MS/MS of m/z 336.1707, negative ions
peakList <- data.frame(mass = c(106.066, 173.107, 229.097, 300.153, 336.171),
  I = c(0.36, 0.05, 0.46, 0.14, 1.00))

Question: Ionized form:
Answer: [M-H]-
Question: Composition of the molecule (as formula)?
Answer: C20H23N3O2
Question: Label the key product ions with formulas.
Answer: 229.097 C13H13N2O2-, 173.107 C11H13N2-, 106.066 C7H8N-
Question: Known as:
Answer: 3-[1-(3,4-DIMETHYLPHENYL)-2-OXOPYRROLIDIN-3-YL]-1-(2-METHYLPHENYL)UREA
Question: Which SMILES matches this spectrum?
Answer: Cc1ccc(N2CCC(NC(=O)Nc3ccccc3C)C2=O)cc1C
Question: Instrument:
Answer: Orbitrap ID-X
Question: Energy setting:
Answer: NCE 20%
